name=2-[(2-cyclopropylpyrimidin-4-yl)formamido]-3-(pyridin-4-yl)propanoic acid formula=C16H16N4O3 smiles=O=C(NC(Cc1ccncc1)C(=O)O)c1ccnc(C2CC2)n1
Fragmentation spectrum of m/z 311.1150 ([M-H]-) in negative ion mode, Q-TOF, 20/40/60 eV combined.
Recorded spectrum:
92.051 ... 0.588 <C6H6N->
119.061 ... 0.052 <C7H7N2->
148.040 ... 0.020 <C8H6NO2->
162.067 ... 0.098 <C8H8N3O->
267.125 ... 1.000 <C15H15N4O->
311.116 ... 0.043 <C16H15N4O3->
